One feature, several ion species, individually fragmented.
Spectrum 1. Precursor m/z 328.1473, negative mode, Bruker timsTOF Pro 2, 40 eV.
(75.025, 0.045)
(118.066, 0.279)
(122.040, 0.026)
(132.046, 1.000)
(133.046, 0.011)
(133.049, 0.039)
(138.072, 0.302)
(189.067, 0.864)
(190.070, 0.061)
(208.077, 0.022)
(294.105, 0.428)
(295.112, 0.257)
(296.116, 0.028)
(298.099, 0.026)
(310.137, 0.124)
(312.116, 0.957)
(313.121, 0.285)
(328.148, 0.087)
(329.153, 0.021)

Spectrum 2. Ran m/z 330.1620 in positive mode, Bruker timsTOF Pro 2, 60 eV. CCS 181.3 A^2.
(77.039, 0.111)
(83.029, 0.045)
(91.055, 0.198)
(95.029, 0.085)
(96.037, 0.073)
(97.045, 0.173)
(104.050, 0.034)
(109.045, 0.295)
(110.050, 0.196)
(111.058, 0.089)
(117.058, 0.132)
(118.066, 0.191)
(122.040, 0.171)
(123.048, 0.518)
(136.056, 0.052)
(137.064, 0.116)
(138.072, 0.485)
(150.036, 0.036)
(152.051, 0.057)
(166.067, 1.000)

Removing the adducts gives 329.1546 from 328.1473 as [M-H]-; 329.1547 from 330.1620 as [M+H]+.
1. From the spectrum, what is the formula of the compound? C18H20FN3O2
2. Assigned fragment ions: from the [M-H]- precursor, 312.116 C17H15FN3O2-; 294.105 C17H13FN3O-; 189.067 C10H9N2O2-; 138.072 C8H9FN-; 132.046 C8H6NO-
3. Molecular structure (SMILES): C(=O)(NC)c1ccc(C)c(NC(=O)c2ccc(N(C)C)c(F)c2)c1
